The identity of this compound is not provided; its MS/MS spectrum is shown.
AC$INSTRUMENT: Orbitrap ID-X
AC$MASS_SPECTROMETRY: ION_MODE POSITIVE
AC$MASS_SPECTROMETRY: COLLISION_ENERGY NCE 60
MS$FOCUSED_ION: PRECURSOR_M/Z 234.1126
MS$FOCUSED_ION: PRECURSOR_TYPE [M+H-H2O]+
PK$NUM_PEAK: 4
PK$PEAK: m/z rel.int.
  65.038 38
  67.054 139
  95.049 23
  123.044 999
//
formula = C13H17NO4
smiles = Cc1cc(C)oc1C(=O)N1CCCCC1C(=O)O
